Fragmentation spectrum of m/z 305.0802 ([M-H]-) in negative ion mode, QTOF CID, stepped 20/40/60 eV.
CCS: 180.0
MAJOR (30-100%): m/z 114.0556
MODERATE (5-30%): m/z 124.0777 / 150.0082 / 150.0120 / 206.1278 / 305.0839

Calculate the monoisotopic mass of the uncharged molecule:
306.0884
State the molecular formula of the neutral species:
C14H15ClN4O2
Peak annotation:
114.0556 C5H8NO2-
Rings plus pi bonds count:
9
Which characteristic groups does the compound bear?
carboxylic acid, tertiary amine, benzene ring, pyrrolidine, aryl chloride
Best-matching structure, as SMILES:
c1cc(Cl)ccc1-n1cc(CN2CCCC2C(=O)O)nn1
What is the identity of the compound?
1-{[1-(4-chlorophenyl)-1H-1,2,3-triazol-4-yl]methyl}pyrrolidine-2-carboxylic acid
